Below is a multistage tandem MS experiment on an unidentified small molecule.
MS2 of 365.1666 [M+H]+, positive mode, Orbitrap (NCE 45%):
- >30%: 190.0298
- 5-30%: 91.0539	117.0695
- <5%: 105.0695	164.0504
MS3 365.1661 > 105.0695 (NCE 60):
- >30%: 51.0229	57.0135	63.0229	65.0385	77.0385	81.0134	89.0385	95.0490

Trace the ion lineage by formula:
C22H22FN2O2+ -(C14H13FN2O2)-> C8H9+
{"formula": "C22H21FN2O2", "smiles": "N1(C(=O)c2cc(F)c3[nH]c(=O)ccc3c2)CCC(Cc2ccccc2)C1C"}
